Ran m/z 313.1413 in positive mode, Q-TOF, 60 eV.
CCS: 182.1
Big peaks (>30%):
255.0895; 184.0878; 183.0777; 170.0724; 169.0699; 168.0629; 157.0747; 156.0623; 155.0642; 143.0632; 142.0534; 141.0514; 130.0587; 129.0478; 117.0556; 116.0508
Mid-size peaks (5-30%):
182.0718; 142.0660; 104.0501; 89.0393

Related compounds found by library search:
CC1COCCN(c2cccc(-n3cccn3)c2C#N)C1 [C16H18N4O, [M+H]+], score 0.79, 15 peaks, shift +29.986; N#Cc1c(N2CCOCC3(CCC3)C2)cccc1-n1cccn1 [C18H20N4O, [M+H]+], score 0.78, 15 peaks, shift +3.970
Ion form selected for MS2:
[M+H]+
Chemical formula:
C15H16N6O2
What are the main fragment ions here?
184.0878 C11H10N3+; 182.0718 C11H8N3+; 170.0724 C10H8N3+
Anyone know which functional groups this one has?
carboxylic acid, pyridine, pyrazole
Structure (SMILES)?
c1(C)nn(C)c2nc(C=Cc3cnnn3CC)cc(C(=O)O)c12
Assigned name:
6-[2-(1-ethyl-1H-1,2,3-triazol-5-yl)ethenyl]-1,3-dimethyl-1H-pyrazolo[3,4-b]pyridine-4-carboxylic acid
